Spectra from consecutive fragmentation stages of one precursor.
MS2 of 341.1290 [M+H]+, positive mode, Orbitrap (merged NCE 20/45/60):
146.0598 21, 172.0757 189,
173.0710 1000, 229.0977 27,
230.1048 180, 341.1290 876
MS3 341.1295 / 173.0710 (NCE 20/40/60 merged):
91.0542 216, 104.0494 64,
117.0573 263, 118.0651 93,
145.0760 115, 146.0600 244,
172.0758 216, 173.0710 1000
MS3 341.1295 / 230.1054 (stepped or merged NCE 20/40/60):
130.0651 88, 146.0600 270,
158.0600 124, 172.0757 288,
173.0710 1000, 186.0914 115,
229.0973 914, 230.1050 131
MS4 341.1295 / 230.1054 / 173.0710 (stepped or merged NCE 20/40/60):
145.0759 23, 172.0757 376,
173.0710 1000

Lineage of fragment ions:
C19H18FN2O3+, minus C9H9FO2 gives C10H9N2O+
C19H18FN2O3+, minus C6H4FO gives C13H14N2O2+, minus C3H5O gives C10H9N2O+
Formula	C19H17FN2O3
Smiles	CC(Oc1ccccc1F)C(=O)NCc1cncc(-c2ccco2)c1
